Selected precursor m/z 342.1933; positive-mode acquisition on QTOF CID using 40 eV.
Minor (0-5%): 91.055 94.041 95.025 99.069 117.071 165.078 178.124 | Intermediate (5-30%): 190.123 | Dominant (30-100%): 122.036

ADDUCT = [M+H]+
NEUTRAL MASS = 341.1852
FORMULA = C18H23N5O2
PRECURSOR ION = C18H24N5O2+
GROUPS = amide; tertiary amine; benzene ring; morpholine; pyrimidine
SMILES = CN(CC1OCCN(C)C1c1ccccc1)C(=O)c1cncnc1N
